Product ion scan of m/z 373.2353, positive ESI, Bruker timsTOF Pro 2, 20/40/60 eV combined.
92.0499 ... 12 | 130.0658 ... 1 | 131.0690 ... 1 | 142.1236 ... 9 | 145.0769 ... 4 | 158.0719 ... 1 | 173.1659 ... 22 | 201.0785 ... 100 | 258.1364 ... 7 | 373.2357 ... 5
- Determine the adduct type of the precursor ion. [M+H]+
- Elemental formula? C19H28N6O2
- Propose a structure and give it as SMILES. Cc1ccnc(-n2nccc2NC(=O)N(C)CCN2CC(C)OC(C)C2)c1
